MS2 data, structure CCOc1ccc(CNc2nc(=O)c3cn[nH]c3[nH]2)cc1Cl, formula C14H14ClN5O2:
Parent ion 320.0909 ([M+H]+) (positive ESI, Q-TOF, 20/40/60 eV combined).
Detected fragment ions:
WEAK, up to 5% | 164.0574 [C6H6N5O+]
MEDIUM, 5 to 30% | 77.0389 [C6H5+], 105.0341 [C7H5O+], 320.0911 [C14H15ClN5O2+]
STRONG, over 30% | 141.0110 [C7H6ClO+], 169.0420 [C9H10ClO+]
CCS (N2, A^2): 175.1
